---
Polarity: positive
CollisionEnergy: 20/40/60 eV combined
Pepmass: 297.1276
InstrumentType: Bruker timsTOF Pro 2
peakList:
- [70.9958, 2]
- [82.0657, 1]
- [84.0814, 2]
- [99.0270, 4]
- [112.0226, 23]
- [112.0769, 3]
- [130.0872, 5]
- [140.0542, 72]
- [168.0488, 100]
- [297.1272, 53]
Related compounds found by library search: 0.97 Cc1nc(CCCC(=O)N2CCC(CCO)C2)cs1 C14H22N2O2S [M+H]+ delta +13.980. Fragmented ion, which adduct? [M+H]+. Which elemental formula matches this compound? C14H20N2O3S. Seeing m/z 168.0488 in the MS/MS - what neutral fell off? C6H11NO2. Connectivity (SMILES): Cc1nc(CCCC(=O)N2CCC(C(=O)O)CC2)cs1. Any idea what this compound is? 1-[4-(2-methyl-1,3-thiazol-4-yl)butanoyl]piperidine-4-carboxylic acid.
